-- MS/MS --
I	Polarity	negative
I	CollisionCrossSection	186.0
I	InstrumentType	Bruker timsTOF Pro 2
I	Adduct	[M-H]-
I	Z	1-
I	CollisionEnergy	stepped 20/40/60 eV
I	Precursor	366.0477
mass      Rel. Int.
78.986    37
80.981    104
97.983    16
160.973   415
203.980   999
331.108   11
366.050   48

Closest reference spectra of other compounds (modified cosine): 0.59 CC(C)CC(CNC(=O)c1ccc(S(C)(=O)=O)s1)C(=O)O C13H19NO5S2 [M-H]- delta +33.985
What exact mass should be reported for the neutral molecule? 367.0548
Predicted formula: C16H17NO5S2
Enter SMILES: CC(CNC(=O)c1ccc(S(C)(=O)=O)s1)(C(=O)O)c1ccccc1
